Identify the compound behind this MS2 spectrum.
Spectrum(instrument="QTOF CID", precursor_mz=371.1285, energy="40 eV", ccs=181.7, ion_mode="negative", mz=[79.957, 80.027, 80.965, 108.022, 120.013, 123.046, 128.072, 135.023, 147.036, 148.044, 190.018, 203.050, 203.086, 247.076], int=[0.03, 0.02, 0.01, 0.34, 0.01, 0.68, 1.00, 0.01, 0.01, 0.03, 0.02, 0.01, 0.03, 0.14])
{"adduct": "[M-H]-", "formula": "C16H24N2O6S", "smiles": "CC(CNS(=O)(=O)N1CCC(C(=O)O)CC1)Oc1cccc(OC)c1"}
